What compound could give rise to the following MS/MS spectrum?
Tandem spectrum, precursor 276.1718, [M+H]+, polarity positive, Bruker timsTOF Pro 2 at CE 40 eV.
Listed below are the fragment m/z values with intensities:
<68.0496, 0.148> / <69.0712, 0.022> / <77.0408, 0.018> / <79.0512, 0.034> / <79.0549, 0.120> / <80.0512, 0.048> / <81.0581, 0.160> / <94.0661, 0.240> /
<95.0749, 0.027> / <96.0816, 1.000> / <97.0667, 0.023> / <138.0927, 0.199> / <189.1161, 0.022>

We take [M+H]+, so the intact neutral weighs 276.1718 - 1.0073 = 275.1645 Da.
Accurate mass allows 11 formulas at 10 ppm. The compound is C15H21N3O2 (+4.2 ppm, 7 rings plus double bonds).
So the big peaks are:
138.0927 C8H12NO+, loss of C7H10N2O
96.0816 C6H10N+, loss of C9H12N2O2
94.0661 C6H8N+, loss of C9H14N2O2
81.0581 C5H7N+, loss of C10H15N2O2
80.0512 C5H6N+, loss of C10H16N2O2
Note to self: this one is CC(C)c1cc(=O)n(Cc2ncc(C(C)(C)C)o2)cn1, C15H21N3O2.
